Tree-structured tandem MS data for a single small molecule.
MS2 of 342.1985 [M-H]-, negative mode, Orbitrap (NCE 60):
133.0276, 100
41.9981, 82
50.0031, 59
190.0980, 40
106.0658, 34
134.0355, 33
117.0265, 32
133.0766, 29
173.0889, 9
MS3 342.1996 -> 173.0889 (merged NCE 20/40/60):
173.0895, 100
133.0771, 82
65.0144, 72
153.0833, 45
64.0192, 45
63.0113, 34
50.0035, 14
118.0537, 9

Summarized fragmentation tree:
C17H26F2N3O2- -(C9H15NO2)-> C8H11F2N2-
Which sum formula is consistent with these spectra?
C17H27F2N3O2
Structure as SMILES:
CC(C)Cn1ncc(C(=O)NCC2(O)CCCCCC2)c1C(F)F
